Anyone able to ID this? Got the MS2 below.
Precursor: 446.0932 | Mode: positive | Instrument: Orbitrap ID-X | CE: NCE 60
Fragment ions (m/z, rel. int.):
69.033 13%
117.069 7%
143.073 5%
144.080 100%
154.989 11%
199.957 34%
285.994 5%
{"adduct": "[M+H]+", "formula": "C21H20ClN3O4S", "groups": "amide; lactam; sulfonamide; benzene ring; indole; aryl chloride", "smiles": "O=S1(=O)CC(C)C(=O)N1c1ccc(C(=O)NCCc2c[nH]c3ccccc23)c(Cl)c1"}
